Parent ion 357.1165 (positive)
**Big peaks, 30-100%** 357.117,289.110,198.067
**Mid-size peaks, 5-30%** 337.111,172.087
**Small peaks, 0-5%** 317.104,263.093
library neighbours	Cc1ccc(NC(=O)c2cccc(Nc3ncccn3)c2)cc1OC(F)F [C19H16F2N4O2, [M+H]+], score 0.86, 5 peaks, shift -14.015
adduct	[M+H]+
formula	C18H14F2N4O2
precursor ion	C18H15F2N4O2+
fragments	337.111 C18H14FN4O2+, 172.087 C10H10N3+
smiles	O=C(Nc1cccc(OC(F)F)c1)c1ccc(Nc2ncccn2)cc1
instrument	Bruker timsTOF Pro 2
collision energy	20 eV
ccs	176.9
